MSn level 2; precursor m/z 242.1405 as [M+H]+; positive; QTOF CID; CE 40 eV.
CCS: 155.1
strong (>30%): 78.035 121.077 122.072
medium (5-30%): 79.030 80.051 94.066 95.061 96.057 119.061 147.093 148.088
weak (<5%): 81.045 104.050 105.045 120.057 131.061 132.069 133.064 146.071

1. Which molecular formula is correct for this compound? C13H15N5
2. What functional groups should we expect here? aniline nitrogen; pyridine; piperazine; pyrimidine
3. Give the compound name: 2-[4-(pyridin-2-yl)piperazin-1-yl]pyrimidine
4. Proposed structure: c1ccc(N2CCN(c3ncccn3)CC2)nc1
